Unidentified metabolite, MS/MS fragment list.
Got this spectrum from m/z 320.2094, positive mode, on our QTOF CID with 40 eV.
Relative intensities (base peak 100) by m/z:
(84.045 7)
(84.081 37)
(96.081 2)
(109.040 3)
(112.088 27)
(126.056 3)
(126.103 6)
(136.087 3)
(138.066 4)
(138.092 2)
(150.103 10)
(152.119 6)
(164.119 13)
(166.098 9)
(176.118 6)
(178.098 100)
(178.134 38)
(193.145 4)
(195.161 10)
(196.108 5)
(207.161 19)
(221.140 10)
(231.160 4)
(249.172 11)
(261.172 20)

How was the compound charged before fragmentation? [M+H]+. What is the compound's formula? C16H25N5O2. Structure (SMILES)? CC(=O)N1CC(C(=O)N2CCCCC2c2n[nH]c(C(C)C)n2)C1.
